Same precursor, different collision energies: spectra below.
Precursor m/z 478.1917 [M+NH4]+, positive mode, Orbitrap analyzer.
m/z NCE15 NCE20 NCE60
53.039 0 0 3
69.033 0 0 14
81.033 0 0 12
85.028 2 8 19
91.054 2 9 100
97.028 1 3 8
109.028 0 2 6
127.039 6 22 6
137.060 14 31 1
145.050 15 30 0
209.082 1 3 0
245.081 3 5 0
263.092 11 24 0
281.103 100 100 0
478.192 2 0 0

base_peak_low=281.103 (C14H17O6+); base_peak_high=91.054 (C7H7+)
Question: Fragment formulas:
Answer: 281.103 C14H17O6+, 263.092 C14H15O5+, 145.050 C6H9O4+, 137.060 C8H9O2+, 127.039 C6H7O3+, 91.054 C7H7+, 85.028 C4H5O2+, 81.033 C5H5O+
Question: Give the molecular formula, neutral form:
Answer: C20H28O12
Question: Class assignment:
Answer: Carbohydrates and carbohydrate conjugates
Question: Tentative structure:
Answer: O=C(Cc1ccccc1)OCC1OC(OC2OC(CO)C(O)C(O)C2O)C(O)C(O)C1O
